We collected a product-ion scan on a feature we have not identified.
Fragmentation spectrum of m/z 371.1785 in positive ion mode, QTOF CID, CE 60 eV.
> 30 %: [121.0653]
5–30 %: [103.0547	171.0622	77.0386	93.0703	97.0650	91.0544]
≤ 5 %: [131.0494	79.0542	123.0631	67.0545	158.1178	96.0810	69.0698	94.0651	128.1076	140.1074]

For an [M+H]+ ion, the uncharged species has mass 371.1785 - 1.0073 = 370.1712 Da.
My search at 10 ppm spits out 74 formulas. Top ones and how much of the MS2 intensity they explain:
C13H22N8O5 -0.2 ppm, 100%
C18H24F2N2O4 +2.2 ppm, 100%
C14H23FN8OS +3.4 ppm, 100%
C16H21F3N6O -4.5 ppm, 100%
Candidates C18H24F2N2O4 and C13H22N8O5 share identical fragment coverage; final call C18H24F2N2O4 (+2.2 ppm, RDBE 7).
Assign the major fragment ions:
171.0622 C9H9F2O+, loss of C9H16N2O3
131.0494 C9H7O+, loss of C9H18F2N2O3
121.0653 C8H9O+, loss of C10H16F2N2O3
103.0547 C8H7+, loss of C10H18F2N2O4
97.0650 C6H9O+, loss of C12H16F2N2O3
93.0703 C7H9+, loss of C11H16F2N2O4
91.0544 C7H7+, loss of C11H18F2N2O4; benzyl/tropylium
79.0542 C6H7+, loss of C12H18F2N2O4
77.0386 C6H5+, loss of C12H20F2N2O4; phenyl
Product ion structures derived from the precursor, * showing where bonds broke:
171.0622 *C(C)c1ccc(OC(F)F)cc1
121.0653 *Oc1ccc(C(*)C)cc1
103.0547 *c1ccc(C(*)C)cc1
97.0650 *CC1(*)CCOCC1
Conclusion: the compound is CC(NC(=O)N1CCOC2(CCOCC2)C1)c1ccc(OC(F)F)cc1, formula C18H24F2N2O4.
